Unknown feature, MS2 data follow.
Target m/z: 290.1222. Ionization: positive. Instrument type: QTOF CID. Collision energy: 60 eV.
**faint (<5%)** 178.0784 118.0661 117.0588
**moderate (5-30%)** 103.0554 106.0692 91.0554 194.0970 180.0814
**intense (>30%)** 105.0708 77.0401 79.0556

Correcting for [M+H]+, the parent compound comes out at 290.1222 - 1.0073 = 289.1149 Da.
For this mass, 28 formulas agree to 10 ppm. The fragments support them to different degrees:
C13H20FNO3S +0.5 ppm, 100%
C16H19NO2S +4.4 ppm, 100%
C11H17F2N5S -8.1 ppm, 100%
C9H16FN7OS +9.7 ppm, 100%
Both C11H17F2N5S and C16H19NO2S rationalize the MS/MS pattern to the same extent, and the correct formula is C16H19NO2S (+4.4 ppm, RDBE 8).
Fragment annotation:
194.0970 C14H12N+, loss of C2H8O2S
180.0814 C13H10N+, loss of C3H10O2S
105.0708 C8H9+, loss of C8H11NO2S
103.0554 C8H7+, loss of C8H13NO2S
91.0554 C7H7+, loss of C9H13NO2S; benzyl/tropylium
79.0556 C6H7+, loss of C10H13NO2S
77.0401 C6H5+, loss of C10H15NO2S; phenyl
Observed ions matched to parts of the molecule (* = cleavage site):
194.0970 *c1ccccc1NCc1cccc(C)c1
180.0814 *c1cccc(CNc2ccccc2*)c1
105.0708 *Cc1cccc(C)c1
103.0554 *Cc1cccc(C)c1
Structure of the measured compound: 2-(methanesulfonylmethyl)-N-[(3-methylphenyl)methyl]aniline, C16H19NO2S, Cc1cccc(CNc2ccccc2CS(C)(=O)=O)c1.
